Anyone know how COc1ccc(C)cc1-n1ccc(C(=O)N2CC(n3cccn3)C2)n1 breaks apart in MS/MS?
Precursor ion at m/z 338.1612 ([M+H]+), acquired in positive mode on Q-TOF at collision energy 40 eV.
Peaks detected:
major (above 30% of base peak) | 215.082 [C12H11N2O2+]
moderate (5-30%) | 200.059 [C9H6N5O+],172.064 [C8H6N5+]
minor (below 5%) | 125.072,143.061 [C9H7N2+],156.069 [C10H8N2+]
Ion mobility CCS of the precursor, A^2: 260.4
